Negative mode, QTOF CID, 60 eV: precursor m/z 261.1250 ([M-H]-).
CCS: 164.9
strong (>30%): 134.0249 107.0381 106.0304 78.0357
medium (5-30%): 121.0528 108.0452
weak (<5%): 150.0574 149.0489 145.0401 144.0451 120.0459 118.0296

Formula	C14H18N2O3
Smiles	CC(=O)Nc1ccc(O)c(C(=O)N(C)CC2CC2)c1
